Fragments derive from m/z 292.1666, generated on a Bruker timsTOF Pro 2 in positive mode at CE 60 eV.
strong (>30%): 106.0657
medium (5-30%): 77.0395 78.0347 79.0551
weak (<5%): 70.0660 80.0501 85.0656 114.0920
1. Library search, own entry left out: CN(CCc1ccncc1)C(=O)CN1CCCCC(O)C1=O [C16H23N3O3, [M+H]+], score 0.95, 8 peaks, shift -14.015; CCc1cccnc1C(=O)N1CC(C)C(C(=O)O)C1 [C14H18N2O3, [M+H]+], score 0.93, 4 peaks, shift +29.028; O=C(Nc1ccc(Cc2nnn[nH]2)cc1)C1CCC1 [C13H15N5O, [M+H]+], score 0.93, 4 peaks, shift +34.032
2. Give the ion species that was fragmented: [M+H]+
3. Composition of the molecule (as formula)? C15H21N3O3
4. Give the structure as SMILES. C1(=O)C(O)CCCCN1CC(=O)NCCc1ccncc1
